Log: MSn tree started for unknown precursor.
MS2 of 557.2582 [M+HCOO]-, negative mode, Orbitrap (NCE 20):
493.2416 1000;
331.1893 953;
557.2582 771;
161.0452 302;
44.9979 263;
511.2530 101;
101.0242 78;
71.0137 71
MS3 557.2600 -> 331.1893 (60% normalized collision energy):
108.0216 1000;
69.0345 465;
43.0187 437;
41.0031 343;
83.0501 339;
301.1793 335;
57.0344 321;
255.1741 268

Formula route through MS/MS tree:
C27H41O12- -(C7H14O8)-> C20H27O4-
{"formula": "C26H40O10", "class": "Organooxygen compounds / Carbohydrates and carbohydrate conjugates", "np_class": "Terpenoids / Diterpenoids", "name": "3-O-beta-D-Glucopyranosylandrographolide", "smiles": "C=C1CCC2C(C)(CO)C(OC3OC(CO)C(O)C(O)C3O)CCC2(C)C1CC=C1C(=O)OCC1O", "reported_from": "Andrographis paniculata"}
